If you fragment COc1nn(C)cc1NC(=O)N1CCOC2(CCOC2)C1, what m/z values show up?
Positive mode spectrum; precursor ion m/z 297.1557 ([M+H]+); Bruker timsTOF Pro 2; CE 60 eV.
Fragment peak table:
intense (over 30%): [83.050 [C5H7O+] 126.067 [C5H8N3O+] 139.038 [C7H7O3+] 74.061 [C3H8NO+] 82.066 [C5H8N+]]
moderate (5 to 30%): [80.050 [C5H6N+] 81.057 [C5H7N+] 94.065 [C6H8N+] 114.092 [C6H12NO+] 98.061 [C5H8NO+] 70.030 [C3H4NO+] 70.066 [C4H8N+] 79.055 [C6H7+] 93.058 [C6H7N+] 95.074 [C6H9N+] 111.043 [C6H7O2+]]
